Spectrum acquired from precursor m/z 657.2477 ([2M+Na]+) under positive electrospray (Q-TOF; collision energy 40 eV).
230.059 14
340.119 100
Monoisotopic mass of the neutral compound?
317.1288
What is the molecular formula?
C15H16FN5O2
Which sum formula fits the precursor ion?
C30H32F2N10NaO4+
Fragment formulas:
230.059 C11H10FNNaO2+
Structure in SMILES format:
O=C(O)C1Cc2cc(F)ccc2N(Cc2nnnn2C2CC2)C1
